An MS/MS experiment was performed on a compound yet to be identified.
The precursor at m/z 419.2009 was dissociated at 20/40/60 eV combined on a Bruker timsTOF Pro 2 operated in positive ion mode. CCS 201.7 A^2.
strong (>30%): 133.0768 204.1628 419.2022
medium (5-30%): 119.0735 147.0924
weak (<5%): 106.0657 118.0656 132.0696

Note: [M+H]+ assumed; M = 419.2009 - 1.0073 = 418.1936 Da.
Taking C22H30N2O4S from the 130 candidates at 10 ppm (+2.4 ppm error, RDBE 9).
Assign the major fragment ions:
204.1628 C13H20N2+, loss of C9H11O4S
147.0924 C9H11N2+, loss of C13H20O4S
133.0768 C8H9N2+, loss of C14H22O4S
119.0735 C8H9N+, loss of C14H22NO4S
118.0656 C8H8N+, loss of C14H23NO4S
Portions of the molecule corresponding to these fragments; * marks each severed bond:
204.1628 *Nc1cccc2c1CN(CCC(C)C)C2
147.0924 *CN1Cc2cccc(N*)c2C1
133.0768 *Nc1cccc2c1CN(*)C2
119.0735 *c1cccc2c1CN(*)C2
The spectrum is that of 4,5-dimethoxy-2-methyl-N-[2-(3-methylbutyl)-2,3-dihydro-1H-isoindol-4-yl]benzene-1-sulfonamide, C22H30N2O4S, SMILES COc1cc(C)c(S(=O)(=O)Nc2cccc3c2CN(CCC(C)C)C3)cc1OC.
